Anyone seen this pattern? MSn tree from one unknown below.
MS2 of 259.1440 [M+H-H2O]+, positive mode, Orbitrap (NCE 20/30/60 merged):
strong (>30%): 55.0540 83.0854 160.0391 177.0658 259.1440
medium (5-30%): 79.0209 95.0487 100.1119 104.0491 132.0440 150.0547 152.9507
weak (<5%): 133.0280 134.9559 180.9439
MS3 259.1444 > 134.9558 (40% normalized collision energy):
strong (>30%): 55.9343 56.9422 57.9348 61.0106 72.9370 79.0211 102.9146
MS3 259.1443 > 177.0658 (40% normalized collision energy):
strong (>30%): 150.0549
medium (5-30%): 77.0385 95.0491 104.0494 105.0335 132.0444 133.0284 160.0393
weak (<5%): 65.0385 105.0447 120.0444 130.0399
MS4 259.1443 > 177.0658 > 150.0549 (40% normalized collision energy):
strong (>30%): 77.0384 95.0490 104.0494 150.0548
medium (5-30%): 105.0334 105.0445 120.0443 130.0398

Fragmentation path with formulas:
C15H19N2O2+ -(C6H10)-> C9H9N2O2+ -(CHN)-> C8H8NO2+
formula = C15H20N2O3
smiles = CC(C)(O)C(C)(C)NC(=O)Cc1noc2ccccc12
